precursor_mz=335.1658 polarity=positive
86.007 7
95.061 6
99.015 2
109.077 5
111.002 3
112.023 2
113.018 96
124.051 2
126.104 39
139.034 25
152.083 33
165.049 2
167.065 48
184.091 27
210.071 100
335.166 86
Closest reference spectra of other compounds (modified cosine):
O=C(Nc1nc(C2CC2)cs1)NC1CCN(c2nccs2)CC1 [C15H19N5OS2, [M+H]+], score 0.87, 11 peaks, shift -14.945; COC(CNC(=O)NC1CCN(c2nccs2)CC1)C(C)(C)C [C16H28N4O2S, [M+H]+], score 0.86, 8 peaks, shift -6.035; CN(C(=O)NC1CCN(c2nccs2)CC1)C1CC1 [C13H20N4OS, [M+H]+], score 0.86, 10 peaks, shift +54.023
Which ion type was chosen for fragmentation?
[M+H]+
How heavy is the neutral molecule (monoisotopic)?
334.1576
Formula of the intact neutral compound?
C15H22N6OS
Which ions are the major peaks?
210.071 C9H12N3OS+; 167.065 C8H11N2S+; 113.018 C4H5N2S+
Which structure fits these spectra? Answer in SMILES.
N1(c2nccs2)CCC(NC(=O)Nc2cn(C)nc2CC)CC1
MS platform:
Bruker timsTOF Pro 2
Energy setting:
stepped 20/40/60 eV
Collision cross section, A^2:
182.3
